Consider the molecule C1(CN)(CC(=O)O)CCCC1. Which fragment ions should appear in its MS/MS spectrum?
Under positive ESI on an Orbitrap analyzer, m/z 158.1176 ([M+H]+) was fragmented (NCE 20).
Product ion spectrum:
{55.0176, 3} {79.0539, 3} {80.0243, 22} {81.0696, 22} {95.0852, 12} {105.0696, 2} {122.0962, 6} {123.0802, 32} {140.1068, 100} {141.0909, 5} {158.1175, 44}
